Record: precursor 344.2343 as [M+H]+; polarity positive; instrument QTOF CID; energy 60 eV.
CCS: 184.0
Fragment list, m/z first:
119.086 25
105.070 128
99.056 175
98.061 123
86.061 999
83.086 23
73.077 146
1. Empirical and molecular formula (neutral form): C20H29N3O2
2. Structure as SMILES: O=C1CCN(C(=O)NCCc2ccc(C3CCCCC3)cc2)CCN1
3. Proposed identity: N-[2-(4-cyclohexylphenyl)ethyl]-5-oxo-1,4-diazepane-1-carboxamide
